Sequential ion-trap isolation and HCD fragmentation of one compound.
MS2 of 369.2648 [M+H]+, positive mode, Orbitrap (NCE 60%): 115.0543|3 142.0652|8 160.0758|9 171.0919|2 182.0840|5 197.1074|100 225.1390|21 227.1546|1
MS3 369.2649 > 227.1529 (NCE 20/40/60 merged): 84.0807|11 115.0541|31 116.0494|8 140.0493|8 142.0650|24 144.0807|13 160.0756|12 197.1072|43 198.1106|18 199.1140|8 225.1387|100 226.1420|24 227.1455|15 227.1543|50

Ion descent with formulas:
C22H33N4O+ -(C7H14N2O)-> C15H19N2+
- Neutral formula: C22H32N4O
- Suggested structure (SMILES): OC(CNCc1cc2ccccc2nc1N1CCCCC1)CN1CCCC1
